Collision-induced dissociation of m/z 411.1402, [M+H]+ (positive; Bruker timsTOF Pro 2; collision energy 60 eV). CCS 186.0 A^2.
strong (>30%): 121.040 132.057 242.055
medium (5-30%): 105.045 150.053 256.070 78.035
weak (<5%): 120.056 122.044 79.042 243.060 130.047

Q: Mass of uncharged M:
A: 410.1314
Q: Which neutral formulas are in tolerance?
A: C14H27ClN6O2S2 (+0.9 ppm), C19H18N6O5 (-2.3 ppm), C16H27O10P (-3.1 ppm), C17H17F3N6O3 (+3.7 ppm), C15H23F5O7 (-8.5 ppm); 193 CHNOPSFCl formulas within 10 ppm
Q: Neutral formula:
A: C17H17F3N6O3
Q: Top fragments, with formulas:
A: 256.070 C11H9F3N3O+; 242.055 C10H7F3N3O+; 150.053 C6H7F3N+; 120.056 C6H6N3+
Q: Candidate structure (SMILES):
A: C1(c2nc(-c3ccncc3)no2)(C(F)(F)F)CCN(Cc2nc(COC)no2)C1
